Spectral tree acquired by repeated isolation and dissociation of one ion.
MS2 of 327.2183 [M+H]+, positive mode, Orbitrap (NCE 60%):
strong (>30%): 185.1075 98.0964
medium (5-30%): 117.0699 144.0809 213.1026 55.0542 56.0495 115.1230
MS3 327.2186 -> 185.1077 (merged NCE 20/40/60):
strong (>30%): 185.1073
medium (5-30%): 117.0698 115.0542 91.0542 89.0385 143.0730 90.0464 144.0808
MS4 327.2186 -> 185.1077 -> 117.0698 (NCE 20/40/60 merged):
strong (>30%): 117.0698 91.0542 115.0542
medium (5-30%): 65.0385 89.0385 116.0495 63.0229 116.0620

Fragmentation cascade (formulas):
C19H27N4O+ -(C7H14N2O)-> C12H13N2+
formula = C19H26N4O
smiles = Cc1cc(C)n(-c2ccc(CC(=O)N3CC(CN)CC3C)cc2)n1
